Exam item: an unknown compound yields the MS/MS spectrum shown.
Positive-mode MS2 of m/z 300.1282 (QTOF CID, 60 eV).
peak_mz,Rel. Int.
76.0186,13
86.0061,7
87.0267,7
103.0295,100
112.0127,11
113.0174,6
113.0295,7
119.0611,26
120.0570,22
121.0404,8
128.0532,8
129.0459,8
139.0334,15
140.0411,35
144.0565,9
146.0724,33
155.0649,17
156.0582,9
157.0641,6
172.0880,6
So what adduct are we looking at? [M+H]+
Monoisotopic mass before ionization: 299.1205
Give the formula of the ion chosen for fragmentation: C15H18N5S+
For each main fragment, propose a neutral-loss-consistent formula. 155.0649 C7H11N2S+; 146.0724 C8H8N3+; 140.0411 C6H8N2S+; 139.0334 C6H7N2S+; 120.0570 C6H6N3+; 119.0611 C7H7N2+; 103.0295 C6H3N2+; 76.0186 C5H2N+
Neutral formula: C15H17N5S
What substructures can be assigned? nitrile; pyridine; piperazine; thiazole
Translate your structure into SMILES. CCc1cnc(N2CCN(c3ccc(C#N)cn3)CC2)s1
